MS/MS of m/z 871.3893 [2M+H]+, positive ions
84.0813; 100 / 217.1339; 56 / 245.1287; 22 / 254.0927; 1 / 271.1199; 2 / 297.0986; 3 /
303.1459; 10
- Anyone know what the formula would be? C23H25N5O4
- Compound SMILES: COC(=O)c1n[nH]c2ccc(NC(=O)C3(NC(=O)NCc4ccccc4)CCCC3)cc12
- MS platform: Bruker timsTOF Pro 2
- CE: 60 eV
- Collision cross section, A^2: 284.8
